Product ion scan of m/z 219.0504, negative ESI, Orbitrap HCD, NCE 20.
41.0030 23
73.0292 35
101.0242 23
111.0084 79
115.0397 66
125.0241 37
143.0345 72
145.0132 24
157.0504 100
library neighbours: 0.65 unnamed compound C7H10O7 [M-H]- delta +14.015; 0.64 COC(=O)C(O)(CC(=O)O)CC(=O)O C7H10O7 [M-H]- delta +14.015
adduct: [M-H]-
formula: C8H12O7
groups: carboxylic acid, ester, alcohol, methoxy
smiles: COC(=O)CC(O)(CC(=O)O)C(=O)OC
name: dimethyl
